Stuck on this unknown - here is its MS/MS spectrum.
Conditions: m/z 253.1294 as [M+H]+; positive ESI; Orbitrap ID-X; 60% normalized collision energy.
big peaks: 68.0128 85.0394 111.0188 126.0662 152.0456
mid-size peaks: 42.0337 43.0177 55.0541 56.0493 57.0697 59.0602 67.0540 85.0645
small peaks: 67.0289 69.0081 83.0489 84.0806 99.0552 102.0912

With [M+H]+ as the ion type, we get M = 253.1294 - 1.0073 = 252.1221.
The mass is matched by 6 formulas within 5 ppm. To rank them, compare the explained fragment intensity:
C11H16N4O3 -0.5 ppm, 100%
C6H17ClN8O +2.9 ppm, 76%
C8H17FN4O4 -5.0 ppm, 52%
Highest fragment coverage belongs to C11H16N4O3, which deviates by -0.5 ppm and has RDBE 6.
So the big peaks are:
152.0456 C6H6N3O2+, loss of C5H11NO
126.0662 C5H8N3O+, loss of C6H9NO2
85.0394 C3H5N2O+, loss of C8H12N2O2
68.0128 C3H2NO+, loss of C8H15N3O2
42.0337 C2H4N+, loss of C9H13N3O3
Observed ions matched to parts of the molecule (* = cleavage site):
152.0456 *C(=O)Nc1cc(OC)ncn1
126.0662 *Nc1cc(OC)ncn1
The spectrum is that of 1-(6-methoxypyrimidin-4-yl)-3-[(oxolan-2-yl)methyl]urea, C11H16N4O3, SMILES COc1cc(NC(=O)NCC2CCCO2)ncn1.
